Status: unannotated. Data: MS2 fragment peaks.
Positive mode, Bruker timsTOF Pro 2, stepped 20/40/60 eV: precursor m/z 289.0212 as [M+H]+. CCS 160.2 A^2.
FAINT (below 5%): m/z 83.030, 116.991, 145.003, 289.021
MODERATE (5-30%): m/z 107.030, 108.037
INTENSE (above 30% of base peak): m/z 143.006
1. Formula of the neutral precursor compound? C11H10ClFN2O2S
2. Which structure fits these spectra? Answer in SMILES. Fc1ccc(Cn2ccnc2S(C)(=O)=O)cc1Cl
